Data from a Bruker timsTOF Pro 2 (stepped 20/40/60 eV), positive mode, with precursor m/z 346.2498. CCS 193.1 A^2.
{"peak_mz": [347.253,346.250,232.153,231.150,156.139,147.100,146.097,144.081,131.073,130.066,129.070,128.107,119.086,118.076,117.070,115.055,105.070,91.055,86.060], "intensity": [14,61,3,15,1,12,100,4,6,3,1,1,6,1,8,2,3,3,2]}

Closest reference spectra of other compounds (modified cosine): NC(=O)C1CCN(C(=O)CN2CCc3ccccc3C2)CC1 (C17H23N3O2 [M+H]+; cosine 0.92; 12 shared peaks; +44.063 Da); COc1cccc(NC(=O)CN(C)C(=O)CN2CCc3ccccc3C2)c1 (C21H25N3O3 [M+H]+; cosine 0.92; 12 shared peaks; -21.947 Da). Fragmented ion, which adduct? [M+H]+. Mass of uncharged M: 345.2416. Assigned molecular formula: C20H31N3O2. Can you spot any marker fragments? 91.055 = benzyl/tropylium. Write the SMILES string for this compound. CC1CN(CCCNC(=O)CN2CCc3ccccc3C2)CC(C)O1.
